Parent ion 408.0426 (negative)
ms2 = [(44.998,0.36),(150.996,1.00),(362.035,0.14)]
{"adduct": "[M+HCOO]-", "formula": "C16H14ClN3O3S", "precursor_ion": "C17H15ClN3O5S-", "fragments": "150.996 C8H4ClO-", "groups": "amide, methoxy, benzene ring, thiophene, pyrimidine, aryl chloride", "smiles": "COc1cc(Cl)ccc1C(=O)NCCn1cnc2ccsc2c1=O", "instrument": "Orbitrap ID-X", "collision_energy": "NCE 20"}
